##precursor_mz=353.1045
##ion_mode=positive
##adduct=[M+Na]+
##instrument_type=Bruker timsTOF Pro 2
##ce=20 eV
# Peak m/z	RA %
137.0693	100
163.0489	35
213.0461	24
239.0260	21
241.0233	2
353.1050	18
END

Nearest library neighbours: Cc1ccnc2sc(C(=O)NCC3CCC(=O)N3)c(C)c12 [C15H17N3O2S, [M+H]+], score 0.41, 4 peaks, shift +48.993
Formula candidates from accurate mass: C16H18N4O2S (+0.7 ppm), C13H19FN4O3S (-2.8 ppm), C13H16F2N4O4 (+4.0 ppm), C12H18N4O7 (-6.9 ppm), C12H24ClFN2O3S (-8.3 ppm); 64 CHNOPSFCl formulas within 10 ppm
Assigned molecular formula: C16H18N4O2S
Major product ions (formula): 239.0260 C11H8N2NaOS+; 213.0461 C10H10N2NaS+; 163.0489 C6H8N2NaO2+; 137.0693 C5H10N2NaO+
Which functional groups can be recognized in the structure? amide, urea, benzene ring, thiazole
Structure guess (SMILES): O=C(CNC(=O)Nc1nc(Cc2ccccc2)cs1)NC1CC1
